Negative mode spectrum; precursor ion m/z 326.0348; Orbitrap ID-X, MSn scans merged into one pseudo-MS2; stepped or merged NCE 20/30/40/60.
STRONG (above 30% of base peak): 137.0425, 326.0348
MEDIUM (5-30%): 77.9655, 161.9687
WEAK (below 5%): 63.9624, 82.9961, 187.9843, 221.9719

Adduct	[M-H]-
Formula	C14H17NO2S3
Fragments	161.9687 C4H4NO2S2-; 137.0425 C8H9S-; 77.9655 NO2S-
Rdbe	7
Groups	sulfonamide; thioether; benzene ring; thiophene
Smiles	Cc1ccccc1CSCCNS(=O)(=O)c1cccs1
